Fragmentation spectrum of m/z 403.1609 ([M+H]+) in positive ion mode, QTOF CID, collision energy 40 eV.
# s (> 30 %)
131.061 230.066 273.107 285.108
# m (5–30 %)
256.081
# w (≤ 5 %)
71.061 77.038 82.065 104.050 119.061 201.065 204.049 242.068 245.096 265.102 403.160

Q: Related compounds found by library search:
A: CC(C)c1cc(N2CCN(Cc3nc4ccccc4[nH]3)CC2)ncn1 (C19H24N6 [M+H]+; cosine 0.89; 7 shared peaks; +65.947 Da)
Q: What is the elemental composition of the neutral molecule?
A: C18H17F3N8
Q: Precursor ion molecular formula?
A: C18H18F3N8+
Q: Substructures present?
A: tertiary amine; benzene ring; piperazine; imidazole; pyrimidine; trifluoromethyl
Q: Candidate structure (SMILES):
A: FC(F)(F)c1cc(N2CCN(Cc3nc4ccccc4[nH]3)CC2)n2ncnc2n1
Q: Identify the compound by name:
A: 2-({4-[5-(trifluoromethyl)-[1,2,4]triazolo[1,5-a]pyrimidin-7-yl]piperazin-1-yl}methyl)-1H-1,3-benzodiazole
